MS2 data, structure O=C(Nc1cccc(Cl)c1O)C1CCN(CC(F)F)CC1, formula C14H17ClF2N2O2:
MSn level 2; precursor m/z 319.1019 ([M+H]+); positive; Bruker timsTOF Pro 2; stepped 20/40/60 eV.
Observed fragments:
67.053 : 4, 92.040 : 3, 107.074 : 12, 108.082 : 4, 118.064 : 7, 120.063 : 8, 143.011 : 4, 146.079 : 7, 148.094 : 22, 148.098 : 6, 148.107 : 4, 158.080 : 21, 176.088 : 100, 301.091 : 4, 319.103 : 31
